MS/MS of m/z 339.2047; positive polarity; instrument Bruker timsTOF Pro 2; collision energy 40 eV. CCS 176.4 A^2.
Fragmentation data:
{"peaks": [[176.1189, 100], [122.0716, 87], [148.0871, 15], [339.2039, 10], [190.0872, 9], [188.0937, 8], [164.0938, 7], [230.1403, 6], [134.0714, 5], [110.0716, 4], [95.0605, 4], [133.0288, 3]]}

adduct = [M+H]+
formula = C17H22N8
rdbe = 11
groups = aniline nitrogen, piperidine, pyrazole, pyrimidine
smiles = C1(N(C)c2ncnc3c2cnn3C)CCCN(c2ccc(C)nn2)C1
